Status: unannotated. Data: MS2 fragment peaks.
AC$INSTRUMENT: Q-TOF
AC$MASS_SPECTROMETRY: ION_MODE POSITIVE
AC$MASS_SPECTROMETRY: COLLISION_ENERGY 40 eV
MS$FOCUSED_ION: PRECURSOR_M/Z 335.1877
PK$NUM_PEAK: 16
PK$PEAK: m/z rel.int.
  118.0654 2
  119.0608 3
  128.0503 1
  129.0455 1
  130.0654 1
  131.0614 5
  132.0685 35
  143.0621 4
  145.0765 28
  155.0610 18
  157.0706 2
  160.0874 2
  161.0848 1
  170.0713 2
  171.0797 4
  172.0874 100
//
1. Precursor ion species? [M+H]+
2. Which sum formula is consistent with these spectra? C20H22N4O
3. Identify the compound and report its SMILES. Cc1cc(C)c(NC(=O)CNc2ccccc2-n2cccn2)c(C)c1
4. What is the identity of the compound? 2-{[2-(1H-pyrazol-1-yl)phenyl]amino}-N-(2,4,6-trimethylphenyl)acetamide
